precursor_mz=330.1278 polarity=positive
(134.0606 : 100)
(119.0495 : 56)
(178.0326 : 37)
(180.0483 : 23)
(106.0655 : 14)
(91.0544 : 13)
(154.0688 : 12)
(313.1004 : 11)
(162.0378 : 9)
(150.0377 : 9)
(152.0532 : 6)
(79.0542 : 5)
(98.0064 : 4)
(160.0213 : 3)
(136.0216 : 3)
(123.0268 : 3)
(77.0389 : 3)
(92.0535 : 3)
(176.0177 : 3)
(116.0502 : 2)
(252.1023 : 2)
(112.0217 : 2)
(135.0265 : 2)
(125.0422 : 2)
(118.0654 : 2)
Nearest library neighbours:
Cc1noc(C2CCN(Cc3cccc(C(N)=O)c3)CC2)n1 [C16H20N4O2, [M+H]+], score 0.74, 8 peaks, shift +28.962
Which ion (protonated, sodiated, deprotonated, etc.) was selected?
[M+H]+
neutral_monoisotopic_mass:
329.1198
Candidate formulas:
C12H14F3N7O (-2.0 ppm), C17H19N3O2S (+2.2 ppm), C10H19F3N5O2P (-7.1 ppm); 54 CHNOPSFCl formulas within 10 ppm
Deduce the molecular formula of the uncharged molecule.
C17H19N3O2S
Determine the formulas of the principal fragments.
180.0483 C9H10NOS+; 178.0326 C9H8NOS+; 134.0606 C8H8NO+; 119.0495 C8H7O+; 106.0655 C7H8N+
Best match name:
N-[(3-carbamoylphenyl)methyl]-4-cyclopentyl-1,3-thiazole-5-carboxamide
Annotated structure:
NC(=O)c1cccc(CNC(=O)c2scnc2C2CCCC2)c1
Instrument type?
Bruker timsTOF Pro 2
Energy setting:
40 eV
Collision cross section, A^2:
175.2
